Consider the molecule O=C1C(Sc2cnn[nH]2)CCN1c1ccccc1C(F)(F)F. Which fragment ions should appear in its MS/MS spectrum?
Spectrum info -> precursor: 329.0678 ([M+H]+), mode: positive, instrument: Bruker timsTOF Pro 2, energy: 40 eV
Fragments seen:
240.0293/15.0[C11H8F2NOS+] 237.0840/3.9 227.0795/39.4 208.0571/100.0[C11H8F2NO+]
207.0731/10.6 188.0511/5.7[C11H7FNO+] 187.0671/8.0 187.0478/5.7
172.0371/17.1[C8H5F3N+] 154.0469/17.1 112.0222/5.0 70.0659/4.4[C4H8N+]
Collision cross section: 166.2
